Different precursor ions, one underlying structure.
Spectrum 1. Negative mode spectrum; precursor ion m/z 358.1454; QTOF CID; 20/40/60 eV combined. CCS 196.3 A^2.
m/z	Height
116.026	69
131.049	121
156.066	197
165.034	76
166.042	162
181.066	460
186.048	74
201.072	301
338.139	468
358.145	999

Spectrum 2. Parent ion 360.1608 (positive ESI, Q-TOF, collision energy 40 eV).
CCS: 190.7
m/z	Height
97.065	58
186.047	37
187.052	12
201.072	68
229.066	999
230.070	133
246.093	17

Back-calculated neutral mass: 359.1527 from 358.1454 as [M-H]-; 359.1535 from 360.1608 as [M+H]+.
formula: C20H22FNO4
fragments: from the [M-H]- precursor, 338.139 C20H20NO4-, 201.072 C13H10FO-, 181.066 C13H9O-, 166.042 C12H6O-, 156.066 C7H10NO3-
smiles: N(CC1(O)CCOCC1)C(=O)c1ccc(-c2ccc(OC)cc2)cc1F
